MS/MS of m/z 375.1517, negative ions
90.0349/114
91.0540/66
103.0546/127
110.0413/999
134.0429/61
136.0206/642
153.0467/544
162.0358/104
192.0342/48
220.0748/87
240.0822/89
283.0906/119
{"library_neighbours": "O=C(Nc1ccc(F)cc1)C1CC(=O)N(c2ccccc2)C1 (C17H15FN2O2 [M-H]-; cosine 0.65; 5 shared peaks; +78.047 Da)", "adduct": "[M-H]-", "formula": "C23H21FN2O2", "precursor_ion": "C23H20FN2O2-", "fragments": "283.0906 C16H12FN2O2-; 192.0342 C9H5FN2O2-; 153.0467 C7H6FN2O-; 136.0206 C7H3FNO-; 110.0413 C6H5FN-; 103.0546 C8H7-; 91.0540 C7H7-; 90.0349 C6H4N-", "smiles": "NC(=O)c1cc(NC(=O)C(Cc2ccccc2)Cc2ccccc2)ccc1F", "instrument": "Bruker timsTOF Pro 2", "collision_energy": "60 eV", "ccs": "196.9"}
